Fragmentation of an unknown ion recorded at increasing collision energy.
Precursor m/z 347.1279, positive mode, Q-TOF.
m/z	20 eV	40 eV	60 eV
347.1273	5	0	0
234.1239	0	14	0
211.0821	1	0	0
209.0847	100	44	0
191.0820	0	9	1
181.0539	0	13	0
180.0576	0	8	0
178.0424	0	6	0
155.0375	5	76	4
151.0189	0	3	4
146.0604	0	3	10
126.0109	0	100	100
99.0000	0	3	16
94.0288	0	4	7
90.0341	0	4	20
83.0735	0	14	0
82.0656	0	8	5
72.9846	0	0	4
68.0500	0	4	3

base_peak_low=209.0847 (C11H14ClN2+); base_peak_high=126.0109 (C6H5ClN+)
adduct: [M+H]+
fragments: 234.1239 C12H16N3O2+, 209.0847 C11H14ClN2+, 181.0539 C9H10ClN2+, 155.0375 C7H8ClN2+, 126.0109 C6H5ClN+, 90.0341 C6H4N+, 83.0735 C5H9N+
formula: C17H19ClN4O2
smiles: c1cc(OC2CCN(Cc3ccc(Cl)cn3)CC2)cc(C(N)=O)n1
name: 4-({1-[(5-chloropyridin-2-yl)methyl]piperidin-4-yl}oxy)pyridine-2-carboxamide
